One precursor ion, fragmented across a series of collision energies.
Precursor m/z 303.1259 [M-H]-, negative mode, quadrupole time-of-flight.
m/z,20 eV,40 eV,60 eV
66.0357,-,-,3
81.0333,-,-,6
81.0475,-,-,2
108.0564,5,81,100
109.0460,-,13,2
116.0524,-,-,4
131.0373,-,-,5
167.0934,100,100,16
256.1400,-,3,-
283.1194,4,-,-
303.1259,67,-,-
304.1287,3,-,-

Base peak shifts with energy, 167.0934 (C7H11N4O-) first, then 108.0564 (C5H6N3-) at the top of the ramp.
{"fragments": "167.0934 C7H11N4O-; 109.0460 C7H6F-; 108.0564 C5H6N3-", "formula": "C15H17FN4O2", "smiles": "O=C(Cc1ccccc1F)NCC1CCC(c2ncn[nH]2)O1"}
